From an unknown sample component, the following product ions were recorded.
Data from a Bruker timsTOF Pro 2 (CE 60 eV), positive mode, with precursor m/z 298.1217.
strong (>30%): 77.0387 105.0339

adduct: [M+H]+
formula: C13H19N3O3S
smiles: CN(C)S(=O)(=O)N1CCN(C(=O)c2ccccc2)CC1
